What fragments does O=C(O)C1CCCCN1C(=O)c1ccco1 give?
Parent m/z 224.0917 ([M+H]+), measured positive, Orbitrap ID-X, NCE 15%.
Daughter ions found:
# Big peaks, 30-100%
178.0863 [C10H12NO2+]
# Mid-size peaks, 5-30%
84.0807 [C5H10N+],95.0129 [C5H3O2+],206.0812 [C11H12NO3+],224.0918 [C11H14NO4+]
